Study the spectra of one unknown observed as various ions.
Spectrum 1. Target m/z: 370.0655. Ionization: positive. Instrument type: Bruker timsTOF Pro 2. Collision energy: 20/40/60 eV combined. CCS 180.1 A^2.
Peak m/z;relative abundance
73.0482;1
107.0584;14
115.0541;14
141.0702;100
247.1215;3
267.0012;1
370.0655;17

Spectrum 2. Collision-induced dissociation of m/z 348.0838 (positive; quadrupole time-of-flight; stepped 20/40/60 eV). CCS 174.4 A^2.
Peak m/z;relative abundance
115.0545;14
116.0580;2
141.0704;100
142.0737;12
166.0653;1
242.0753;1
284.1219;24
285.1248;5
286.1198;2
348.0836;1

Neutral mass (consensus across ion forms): 347.0763 from 370.0655 as [M+Na]+, 347.0765 from 348.0838 as [M+H]+
1. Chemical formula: C16H17N3O2S2
2. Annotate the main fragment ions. from the [M+H]+ precursor, 141.0704 C11H9+
3. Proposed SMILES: CCCNc1nnc(S(=O)(=O)Cc2cccc3ccccc23)s1
4. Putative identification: 5-[(naphthalen-1-yl)methanesulfonyl]-N-propyl-1,3,4-thiadiazol-2-amine
